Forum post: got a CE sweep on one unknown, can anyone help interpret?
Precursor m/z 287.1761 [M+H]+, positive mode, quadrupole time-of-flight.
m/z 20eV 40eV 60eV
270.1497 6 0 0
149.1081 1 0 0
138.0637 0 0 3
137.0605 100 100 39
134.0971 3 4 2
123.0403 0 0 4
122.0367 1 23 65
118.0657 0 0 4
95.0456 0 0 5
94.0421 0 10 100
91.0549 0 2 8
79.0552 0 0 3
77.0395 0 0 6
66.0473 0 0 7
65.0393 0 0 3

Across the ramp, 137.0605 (C8H9O2+) is the base peak at the low end and 94.0421 (C6H6O+) at the high end.
Fragments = 137.0605 C8H9O2+; 122.0367 C7H6O2+; 94.0421 C6H6O+
Formula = C17H22N2O2
Smiles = COc1ccc(CNCc2cccc(N(C)C)c2)cc1O
